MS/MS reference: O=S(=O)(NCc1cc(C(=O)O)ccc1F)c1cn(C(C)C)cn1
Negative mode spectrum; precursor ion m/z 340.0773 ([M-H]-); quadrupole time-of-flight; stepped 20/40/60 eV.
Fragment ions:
STRONG (>30%)	254.0410 [C10H9FN3O2S-], 340.0781 [C14H15FN3O4S-]
MEDIUM (5-30%)	67.0310, 130.9917 [C3H3N2O2S-], 146.0028 [C3H4N3O2S-], 234.0352
WEAK (<5%)	187.0420, 188.0495 [C6H10N3O2S-], 276.0821, 296.0882 [C13H15FN3O2S-]
